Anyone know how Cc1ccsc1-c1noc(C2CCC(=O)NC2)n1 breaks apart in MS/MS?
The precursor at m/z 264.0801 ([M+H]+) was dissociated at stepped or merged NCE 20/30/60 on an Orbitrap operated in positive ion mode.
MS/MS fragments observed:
98.0596(100) C5H8NO+
55.0176(83) C3H3O+
126.0545(43)
70.0648(23) C4H8N+
139.0320(21) C6H7N2S+
264.0802(19) C12H14N3O2S+
55.0540(13) C4H7+
112.0211(8)
